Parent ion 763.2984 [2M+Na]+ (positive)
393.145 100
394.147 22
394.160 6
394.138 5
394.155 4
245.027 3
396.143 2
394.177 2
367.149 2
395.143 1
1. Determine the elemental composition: C18H19FN6O2
2. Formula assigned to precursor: C36H38F2N12NaO4+
3. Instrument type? Bruker timsTOF Pro 2
4. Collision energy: 60 eV
5. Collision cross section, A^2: 272.7
